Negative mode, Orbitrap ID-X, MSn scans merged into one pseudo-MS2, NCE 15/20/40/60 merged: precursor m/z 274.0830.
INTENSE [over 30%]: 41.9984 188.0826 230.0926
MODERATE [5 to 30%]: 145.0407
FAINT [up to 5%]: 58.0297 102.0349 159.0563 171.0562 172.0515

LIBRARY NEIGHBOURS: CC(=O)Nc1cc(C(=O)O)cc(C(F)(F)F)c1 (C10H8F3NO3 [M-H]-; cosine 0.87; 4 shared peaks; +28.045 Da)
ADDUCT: [M-H]-
FORMULA: C13H13N3O4
NEUTRAL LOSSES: CO2 (carbon dioxide) to 230.0926
CLASS: Benzodiazines
SMILES: CC(NC(=O)CC(=O)O)c1nc(=O)c2ccccc2[nH]1
